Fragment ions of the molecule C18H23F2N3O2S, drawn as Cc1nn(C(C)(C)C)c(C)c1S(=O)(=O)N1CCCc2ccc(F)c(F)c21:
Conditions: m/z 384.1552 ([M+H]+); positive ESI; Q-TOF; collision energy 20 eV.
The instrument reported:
  384.156,8
  330.091,6
  328.093,100
  169.070,13
  168.062,4
  159.023,5
CCS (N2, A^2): 181.6
